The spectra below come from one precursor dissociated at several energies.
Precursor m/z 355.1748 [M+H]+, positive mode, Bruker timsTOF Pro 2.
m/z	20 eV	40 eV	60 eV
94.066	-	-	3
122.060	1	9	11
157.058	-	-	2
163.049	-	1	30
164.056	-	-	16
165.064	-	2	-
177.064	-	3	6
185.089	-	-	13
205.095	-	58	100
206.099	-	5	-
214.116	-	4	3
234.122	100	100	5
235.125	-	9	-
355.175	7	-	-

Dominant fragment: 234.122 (C10H15F3N3+) at low energy, 205.095 (C9H12F3N2+) at high energy.
Fragment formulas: 234.122 C10H15F3N3+; 205.095 C9H12F3N2+; 164.056 C6H7F3N2+; 163.049 C6H6F3N2+; 122.060 C7H8NO+. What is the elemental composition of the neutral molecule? C17H21F3N4O. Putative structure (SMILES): Cc1cc(C)c(C(=O)N2CCCC(c3nc(C(F)(F)F)cn3C)C2)[nH]1.
